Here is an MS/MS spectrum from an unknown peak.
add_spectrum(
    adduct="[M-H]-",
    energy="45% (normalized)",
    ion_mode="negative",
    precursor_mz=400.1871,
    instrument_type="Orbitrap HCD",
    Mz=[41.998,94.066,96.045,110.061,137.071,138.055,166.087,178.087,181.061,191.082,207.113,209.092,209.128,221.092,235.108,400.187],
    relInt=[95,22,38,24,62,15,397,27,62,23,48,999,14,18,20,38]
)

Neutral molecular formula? C21H27N3O5
Library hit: ETHYL 5-(3-{[(FURAN-2-YL)METHYL]CARBAMOYL}PIPERIDINE-1-CARBONYL)-2,4-DIMETHYL-1H-PYRROLE-3-CARBOXYLATE
Identify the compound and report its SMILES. CCOC(=O)c1c(C)[nH]c(C(=O)N2CCCC(C(=O)NCc3ccco3)C2)c1C
